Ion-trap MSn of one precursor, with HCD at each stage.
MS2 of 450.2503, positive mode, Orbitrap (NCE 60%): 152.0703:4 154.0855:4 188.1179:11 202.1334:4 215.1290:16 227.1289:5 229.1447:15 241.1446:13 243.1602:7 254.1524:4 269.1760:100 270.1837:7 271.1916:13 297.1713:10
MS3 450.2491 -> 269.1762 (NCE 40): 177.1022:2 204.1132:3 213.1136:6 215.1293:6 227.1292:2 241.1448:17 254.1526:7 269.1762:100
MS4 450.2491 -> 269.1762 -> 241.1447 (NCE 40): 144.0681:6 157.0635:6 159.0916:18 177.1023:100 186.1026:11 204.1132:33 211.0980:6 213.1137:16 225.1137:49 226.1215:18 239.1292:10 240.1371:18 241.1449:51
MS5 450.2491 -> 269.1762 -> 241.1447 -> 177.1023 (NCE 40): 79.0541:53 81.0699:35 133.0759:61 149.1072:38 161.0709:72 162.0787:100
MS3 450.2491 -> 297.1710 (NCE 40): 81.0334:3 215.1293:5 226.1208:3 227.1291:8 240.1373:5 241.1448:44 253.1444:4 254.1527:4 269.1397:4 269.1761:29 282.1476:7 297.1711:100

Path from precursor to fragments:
C25H32N5O3+ -(C9H11NO3)-> C16H21N4+ -(C2H4)-> C14H17N4+
C25H32N5O3+ -(C8H11NO2)-> C17H21N4O+
Which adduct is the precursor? [M+H]+
State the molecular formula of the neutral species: C25H31N5O3
Report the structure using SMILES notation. CCc1nc2cc(N3CCCC(C(=O)Nc4ccc(OC)cc4OC)C3)cnc2nc1CC
What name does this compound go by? 1-{2,3-DIETHYLPYRIDO[2,3-B]PYRAZIN-7-YL}-N-(2,4-DIMETHOXYPHENYL)PIPERIDINE-3-CARBOXAMIDE
